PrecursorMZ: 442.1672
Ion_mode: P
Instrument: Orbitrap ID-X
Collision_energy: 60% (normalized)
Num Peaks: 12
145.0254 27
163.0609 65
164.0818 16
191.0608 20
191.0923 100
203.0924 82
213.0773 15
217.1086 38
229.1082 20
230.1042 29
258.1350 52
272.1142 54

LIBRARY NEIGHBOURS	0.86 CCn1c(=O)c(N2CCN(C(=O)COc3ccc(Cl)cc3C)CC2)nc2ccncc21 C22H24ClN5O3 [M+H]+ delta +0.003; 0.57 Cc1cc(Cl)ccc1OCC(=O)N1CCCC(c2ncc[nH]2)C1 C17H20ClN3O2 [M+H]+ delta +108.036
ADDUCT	[M+H]+
CANDIDATE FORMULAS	C25H20FN5O2 (-0.4 ppm), C11H30Cl2FN9O2S (-1.1 ppm), C26H24N3O2P (-1.6 ppm); 94 CHNOPSFCl formulas within 5 ppm
FORMULA	C25H20FN5O2
FRAGMENTS	163.0609 C7H7N4O+
SMILES	O=C(NCCn1ncc2c(=O)n(Cc3ccc(F)cc3)cnc21)c1cccc2ccccc12
